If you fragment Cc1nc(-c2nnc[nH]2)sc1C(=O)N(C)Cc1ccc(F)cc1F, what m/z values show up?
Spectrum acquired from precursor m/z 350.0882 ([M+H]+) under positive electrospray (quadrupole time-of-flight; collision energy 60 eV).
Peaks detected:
- STRONG, above 30% of base peak: 127.0362
- MEDIUM, 5-30%: 70.9953; 95.0357; 101.0198; 111.9967; 125.0047; 166.0318
- WEAK, below 5%: 164.0438
